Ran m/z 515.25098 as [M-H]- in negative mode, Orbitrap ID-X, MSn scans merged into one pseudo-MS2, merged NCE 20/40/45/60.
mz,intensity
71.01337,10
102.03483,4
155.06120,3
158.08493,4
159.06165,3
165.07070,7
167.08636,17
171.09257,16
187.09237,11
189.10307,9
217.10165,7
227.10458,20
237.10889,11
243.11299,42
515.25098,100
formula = C29H35F3N2O3
class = Benzene and substituted derivatives / Trifluoromethylbenzenes
groups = carboxylic acid, tertiary amine, benzene ring, trifluoromethyl
smiles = OC(=O)C1CN(Cc2ccc(C(C)=NOCc3ccc(C4CCCCC4)c(C(F)(F)F)c3)cc2CC)C1
name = Siponimod
